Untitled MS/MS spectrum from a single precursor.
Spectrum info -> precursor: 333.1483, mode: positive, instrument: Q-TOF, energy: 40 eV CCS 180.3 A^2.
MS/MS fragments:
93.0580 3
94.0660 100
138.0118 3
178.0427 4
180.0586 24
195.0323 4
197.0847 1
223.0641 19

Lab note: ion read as [M+H]+, so M = 333.1483 - 1.0073 = 332.1410 Da.
56 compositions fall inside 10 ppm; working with C17H21ClN4O (+1.9 ppm; RDBE 9).
With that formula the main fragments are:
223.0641 C11H12ClN2O+, loss of C6H10N2
195.0323 C9H8ClN2O+, loss of C8H14N2
180.0586 C10H11ClN+, loss of C7H11N3O
178.0427 C10H9ClN+, loss of C7H13N3O
94.0660 C6H8N+, loss of C11H14ClN3O
93.0580 C6H7N+, loss of C11H15ClN3O
Fragment-to-structure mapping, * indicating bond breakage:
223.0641 *C(=O)NC1CCN(c2ccc(Cl)cc2)C1
180.0586 *C1CCN(c2ccc(Cl)cc2)C1
178.0427 *C1CCN(c2ccc(Cl)cc2)C1
94.0660 *Cc1cccn1C
Answer: 1-[1-(4-chlorophenyl)pyrrolidin-3-yl]-3-[(1-methyl-1H-pyrrol-2-yl)methyl]urea; C17H21ClN4O; C(=O)(NCc1cccn1C)NC1CCN(c2ccc(Cl)cc2)C1
